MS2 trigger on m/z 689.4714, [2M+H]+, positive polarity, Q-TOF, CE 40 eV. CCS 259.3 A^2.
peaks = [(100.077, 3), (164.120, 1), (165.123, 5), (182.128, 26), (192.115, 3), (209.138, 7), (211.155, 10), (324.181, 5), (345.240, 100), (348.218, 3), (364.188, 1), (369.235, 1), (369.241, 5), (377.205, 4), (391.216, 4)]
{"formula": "C18H28N6O", "precursor_ion": "C36H57N12O2+", "fragments": "345.240 C18H29N6O+; 211.155 C10H19N4O+; 209.138 C10H17N4O+; 182.128 C9H16N3O+; 100.077 C5H10NO+", "diagnostic_ions": "100.077 = methylene-morpholinium", "rdbe": "8", "smiles": "Cc1ncc(C(C)NCC2OCCN(C)C2c2cncn2C)c(C)n1"}
